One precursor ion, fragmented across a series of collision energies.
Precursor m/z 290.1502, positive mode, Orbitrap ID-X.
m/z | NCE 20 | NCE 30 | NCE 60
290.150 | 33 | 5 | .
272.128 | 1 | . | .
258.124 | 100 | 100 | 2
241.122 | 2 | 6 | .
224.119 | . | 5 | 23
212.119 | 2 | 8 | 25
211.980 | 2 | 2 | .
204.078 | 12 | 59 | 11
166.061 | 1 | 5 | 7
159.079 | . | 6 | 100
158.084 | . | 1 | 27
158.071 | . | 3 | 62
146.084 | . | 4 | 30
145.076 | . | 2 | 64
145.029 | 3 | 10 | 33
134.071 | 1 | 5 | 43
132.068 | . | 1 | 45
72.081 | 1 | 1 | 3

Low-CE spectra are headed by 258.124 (C14H16N3O2+); high-CE spectra are headed by 159.079 (C9H9N3+).
{"adduct": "[M+H]+", "formula": "C15H19N3O3", "smiles": "COC1C2CC3CN(c4ncc(C)cc4[N+](=O)[O-])C1C3C2"}
